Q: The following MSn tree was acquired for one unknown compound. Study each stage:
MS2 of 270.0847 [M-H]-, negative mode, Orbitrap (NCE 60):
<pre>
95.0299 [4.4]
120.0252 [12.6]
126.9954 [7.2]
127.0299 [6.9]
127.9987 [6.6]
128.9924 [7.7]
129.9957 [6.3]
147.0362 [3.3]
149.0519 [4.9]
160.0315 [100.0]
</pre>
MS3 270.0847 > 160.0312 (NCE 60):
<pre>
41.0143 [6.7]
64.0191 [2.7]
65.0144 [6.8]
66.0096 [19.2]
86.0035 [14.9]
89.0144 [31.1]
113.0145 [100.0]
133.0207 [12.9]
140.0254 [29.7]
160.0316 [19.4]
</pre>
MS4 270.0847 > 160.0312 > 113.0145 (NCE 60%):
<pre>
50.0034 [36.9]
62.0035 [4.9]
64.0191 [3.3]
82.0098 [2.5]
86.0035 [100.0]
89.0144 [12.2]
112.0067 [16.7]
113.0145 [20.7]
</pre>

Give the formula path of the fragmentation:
C15H10F2N3- -(C7H7F)-> C8H3FN3- -(CH2FN)-> C7HN2-
1. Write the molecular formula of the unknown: C15H11F2N3
2. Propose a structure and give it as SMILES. Fc1ccc(CNc2ncnc3ccc(F)cc23)cc1
3. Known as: Spautin-1
